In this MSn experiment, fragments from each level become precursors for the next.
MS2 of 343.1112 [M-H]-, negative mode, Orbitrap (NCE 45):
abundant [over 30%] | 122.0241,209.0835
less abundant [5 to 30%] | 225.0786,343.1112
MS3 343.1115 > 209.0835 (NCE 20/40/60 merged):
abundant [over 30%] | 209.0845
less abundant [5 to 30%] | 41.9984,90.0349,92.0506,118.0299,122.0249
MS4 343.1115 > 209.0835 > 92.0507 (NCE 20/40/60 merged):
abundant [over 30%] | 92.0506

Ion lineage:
C18H19N2O3S- -(C4H8NO2S)-> C14H11NO- -(C8H5O)-> C6H6N-
Neutral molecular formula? C18H20N2O3S
Best-matching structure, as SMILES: Cc1cccc(C(=O)Nc2ccc(S(=O)(=O)N3CCCC3)cc2)c1
What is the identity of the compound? 3-methyl-N-[4-(pyrrolidin-1-ylsulfonyl)phenyl]benzamide
